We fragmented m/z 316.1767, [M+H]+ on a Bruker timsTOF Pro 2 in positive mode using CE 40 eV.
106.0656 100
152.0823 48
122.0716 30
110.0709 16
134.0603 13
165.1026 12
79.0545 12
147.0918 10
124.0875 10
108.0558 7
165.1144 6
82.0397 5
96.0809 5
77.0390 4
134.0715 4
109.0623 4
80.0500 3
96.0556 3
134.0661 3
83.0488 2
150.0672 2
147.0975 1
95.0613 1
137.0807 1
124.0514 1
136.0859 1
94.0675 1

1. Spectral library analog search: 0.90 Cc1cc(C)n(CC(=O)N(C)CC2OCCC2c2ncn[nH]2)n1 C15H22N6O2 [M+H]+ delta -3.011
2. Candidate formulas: C12H26FNO7 (+0.3 ppm), C16H21N5O2 (-0.3 ppm), C16H29NOS2 (+1.2 ppm); 23 CHNOPSFCl formulas within 10 ppm
3. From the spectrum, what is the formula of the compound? C16H21N5O2
4. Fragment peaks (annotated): 165.1026 C9H13N2O+; 152.0823 C7H10N3O+; 147.0918 C9H11N2+; 134.0603 C8H8NO+; 124.0875 C6H10N3+; 122.0716 C6H8N3+; 110.0709 C5H8N3+; 106.0656 C7H8N+
5. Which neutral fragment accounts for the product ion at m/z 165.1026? C7H9N3O
6. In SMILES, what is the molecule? Cc1ccc(C(=O)N(C)CC2OCCC2c2ncn[nH]2)nc1C
